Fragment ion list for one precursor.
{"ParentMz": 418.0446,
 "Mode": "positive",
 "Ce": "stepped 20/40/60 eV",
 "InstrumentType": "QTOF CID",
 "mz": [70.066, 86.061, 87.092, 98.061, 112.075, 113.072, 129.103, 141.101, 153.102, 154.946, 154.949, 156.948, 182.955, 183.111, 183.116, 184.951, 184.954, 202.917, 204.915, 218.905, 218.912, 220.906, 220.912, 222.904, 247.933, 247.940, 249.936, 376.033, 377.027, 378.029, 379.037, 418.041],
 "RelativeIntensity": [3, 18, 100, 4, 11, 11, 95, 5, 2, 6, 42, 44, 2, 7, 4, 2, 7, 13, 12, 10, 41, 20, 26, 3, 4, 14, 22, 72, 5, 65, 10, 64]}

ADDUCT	[M+H]+
FORMULA	C15H20BrN3O4S
SMILES	Brc1ccc(S(=O)(=O)NCCC(=O)N2CCN(C(C)=O)CC2)cc1
